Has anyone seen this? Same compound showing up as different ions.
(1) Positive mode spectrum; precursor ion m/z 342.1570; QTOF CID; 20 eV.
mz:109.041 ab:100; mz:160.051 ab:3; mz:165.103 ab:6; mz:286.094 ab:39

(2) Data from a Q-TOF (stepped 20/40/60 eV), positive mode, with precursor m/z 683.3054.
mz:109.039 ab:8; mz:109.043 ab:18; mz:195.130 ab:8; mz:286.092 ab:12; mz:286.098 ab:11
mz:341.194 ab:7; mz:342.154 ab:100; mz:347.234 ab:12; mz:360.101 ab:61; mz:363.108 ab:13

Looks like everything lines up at 341.1497 from 342.1570 as [M+H]+; 341.1491 from 683.3054 as [2M+H]+ neutral.
Determine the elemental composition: C17H19N5O3
Annotated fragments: from the [M+H]+ precursor, 286.094 C13H12N5O3+; 165.103 C9H13N2O+; 109.041 C5H5N2O+
Best-matching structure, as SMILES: Cc1cc(C(=O)Nc2ccc(-c3noc(=O)[nH]3)cc2)nn1C(C)(C)C
